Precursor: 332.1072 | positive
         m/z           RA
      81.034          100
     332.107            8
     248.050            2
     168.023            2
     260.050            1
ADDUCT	[M+H]+
FORMULA	C16H17N3O3S
PRECURSOR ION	C16H18N3O3S+
SMILES	c1coc(Cn2c(SC3CCOCC3)nnc2-c2ccco2)c1
INSTRUMENT	Bruker timsTOF Pro 2
COLLISION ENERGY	20 eV
CCS	175.5
